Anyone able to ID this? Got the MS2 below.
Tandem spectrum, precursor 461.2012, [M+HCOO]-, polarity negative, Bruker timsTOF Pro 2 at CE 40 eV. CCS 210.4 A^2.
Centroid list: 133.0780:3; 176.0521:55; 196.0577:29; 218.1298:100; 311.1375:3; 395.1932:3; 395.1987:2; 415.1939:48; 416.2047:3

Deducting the [M+HCOO]- adduct from the precursor gives 461.2012 - 44.9982 = 416.2030 Da.
Formula: C22H26F2N4O2, +1.5 ppm, RDBE 11 (one of 110 candidates at 10 ppm).
My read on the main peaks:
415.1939 C22H25F2N4O2-, loss of formic acid from the adduct (CH2O2)
218.1298 C12H16N3O-, loss of C11H11F2NO3
196.0577 C10H8F2NO-, loss of C13H19N3O3
176.0521 C10H7FNO-, loss of C13H20FN3O3
The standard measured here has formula C22H26F2N4O2 and structure CC(C)NC(=O)c1cnn2c1CC(CNC(=O)C1CC1c1c(F)cccc1F)CC2.
